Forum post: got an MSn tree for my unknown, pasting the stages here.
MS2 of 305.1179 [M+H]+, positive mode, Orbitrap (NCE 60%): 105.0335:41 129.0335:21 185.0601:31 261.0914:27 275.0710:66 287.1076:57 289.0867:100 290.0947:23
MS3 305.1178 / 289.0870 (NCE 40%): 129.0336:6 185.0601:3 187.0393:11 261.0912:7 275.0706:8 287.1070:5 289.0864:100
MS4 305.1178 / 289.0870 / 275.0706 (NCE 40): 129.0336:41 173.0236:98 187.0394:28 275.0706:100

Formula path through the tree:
C20H17O3+, minus CH4 gives C19H13O3+, minus CH2 gives C18H11O3+
Q: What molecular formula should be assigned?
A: C20H16O3
Q: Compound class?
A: Pyranoflavonoids
Q: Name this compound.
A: 8,8-Dimethyl-2-phenyl-4H,8H-benzo(1,2-b:3,4-b')dipyran-4-one
Q: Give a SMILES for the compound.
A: c1(-c2cc(=O)c3ccc4c(c3o2)C=CC(C)(C)O4)ccccc1
Q: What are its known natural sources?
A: Lonchocarpus subglaucescens
